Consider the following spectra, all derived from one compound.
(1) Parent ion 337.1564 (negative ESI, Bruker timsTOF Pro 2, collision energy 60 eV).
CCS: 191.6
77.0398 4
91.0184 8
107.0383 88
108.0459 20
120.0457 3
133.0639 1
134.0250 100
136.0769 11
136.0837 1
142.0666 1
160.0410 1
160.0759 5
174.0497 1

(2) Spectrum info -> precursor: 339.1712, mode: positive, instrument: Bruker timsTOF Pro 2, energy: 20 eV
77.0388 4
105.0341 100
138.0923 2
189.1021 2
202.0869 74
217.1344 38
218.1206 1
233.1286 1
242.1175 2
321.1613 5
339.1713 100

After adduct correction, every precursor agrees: 338.1637 from 337.1564 as [M-H]-; 338.1639 from 339.1712 as [M+H]+.
What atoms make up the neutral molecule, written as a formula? C20H22N2O3
Identify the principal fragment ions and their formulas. from the [M+H]+ precursor, 321.1613 C20H21N2O2+; 217.1344 C13H17N2O+; 202.0869 C12H12NO2+; 105.0341 C7H5O+; 77.0388 C6H5+
Write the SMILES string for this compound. CCOc1cccc(NC(=O)C2CCN(C(=O)c3ccccc3)C2)c1
